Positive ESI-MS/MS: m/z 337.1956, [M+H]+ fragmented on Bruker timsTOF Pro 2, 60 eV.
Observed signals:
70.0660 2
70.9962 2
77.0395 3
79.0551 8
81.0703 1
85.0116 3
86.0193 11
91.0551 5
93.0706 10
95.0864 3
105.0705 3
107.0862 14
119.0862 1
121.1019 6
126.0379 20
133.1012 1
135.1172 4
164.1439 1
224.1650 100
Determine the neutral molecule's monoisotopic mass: 336.1871. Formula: C18H28N2O2S. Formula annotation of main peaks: 224.1650 C13H22NO2+; 126.0379 C6H8NS+; 107.0862 C8H11+; 93.0706 C7H9+; 79.0551 C6H7+. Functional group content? carboxylic acid; tertiary amine; piperidine; thiazole. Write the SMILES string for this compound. Cc1nc(CN2CCC3(CCC(CC(=O)O)CC3)CC2)sc1C.
